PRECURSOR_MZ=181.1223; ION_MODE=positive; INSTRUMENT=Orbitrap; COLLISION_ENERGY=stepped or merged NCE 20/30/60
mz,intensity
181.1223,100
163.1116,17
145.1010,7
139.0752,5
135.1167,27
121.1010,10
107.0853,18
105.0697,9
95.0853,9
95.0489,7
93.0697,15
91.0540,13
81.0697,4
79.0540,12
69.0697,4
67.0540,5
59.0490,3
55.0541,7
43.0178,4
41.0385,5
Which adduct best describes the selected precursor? [M+H]+. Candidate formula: C11H16O2. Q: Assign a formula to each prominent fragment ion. 163.1116 C11H15O+, 135.1167 C10H15+, 107.0853 C8H11+. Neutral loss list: H2O (water) to 163.1116; CH2O2 (formic acid (or H2O + CO)) to 135.1167. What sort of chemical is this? Benzofurans. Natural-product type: Terpenoids > Apocarotenoids. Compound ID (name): Dihydroactinidiolide. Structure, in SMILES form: CC1(C)CCCC2(C)OC(=O)C=C12. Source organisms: Nicotiana tabacum, Vitis vinifera, Centipeda minima, among others.
